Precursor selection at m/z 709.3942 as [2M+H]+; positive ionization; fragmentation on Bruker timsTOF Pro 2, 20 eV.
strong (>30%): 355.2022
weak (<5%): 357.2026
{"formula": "C21H26N2O3"}
